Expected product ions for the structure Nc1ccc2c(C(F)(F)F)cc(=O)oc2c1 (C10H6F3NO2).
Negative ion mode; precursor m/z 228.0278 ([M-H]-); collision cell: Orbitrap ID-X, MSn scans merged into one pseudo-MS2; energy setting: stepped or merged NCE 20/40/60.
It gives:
228.0271 : 100 C10H5F3NO2-; 112.0191 : 38 C8H2N-; 160.0202 : 20 C9H3FNO-; 132.0253 : 18; 140.0139 : 5 C9H2NO-; 152.0314 : 5; 85.0082 : 4; 208.0210 : 4 C10H4F2NO2-; 50.0034 : 3; 180.0262 : 3 C9H4F2NO-; 65.0031 : 3; 188.0149 : 2 C10H3FNO2-
